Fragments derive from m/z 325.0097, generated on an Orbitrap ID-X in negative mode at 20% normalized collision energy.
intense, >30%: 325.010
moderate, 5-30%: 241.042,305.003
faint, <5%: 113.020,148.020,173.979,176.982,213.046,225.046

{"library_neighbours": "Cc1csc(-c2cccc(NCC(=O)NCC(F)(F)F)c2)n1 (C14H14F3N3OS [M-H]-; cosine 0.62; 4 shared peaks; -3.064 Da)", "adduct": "[M-H]-", "candidate_formulas": "C13H8F2N2O4S (-0.9 ppm), C8H9ClF2N6O2S (+1.7 ppm), C8H11F4O7P (-2.7 ppm), C9H11ClF4O6 (-3.2 ppm); 56 CHNOPSFCl formulas within 5 ppm", "formula": "C13H8F2N2O4S", "fragments": "305.003 C13H6FN2O4S-", "neutral_losses": "FH (hydrogen fluoride) to 305.003", "groups": "sulfonamide; benzene ring; furan; aryl fluoride", "name": "2,4-DIFLUORO-N-[3-(FURAN-3-YL)-1,2-OXAZOL-5-YL]BENZENE-1-SULFONAMIDE", "smiles": "O=S(=O)(Nc1cc(-c2ccoc2)no1)c1ccc(F)cc1F"}
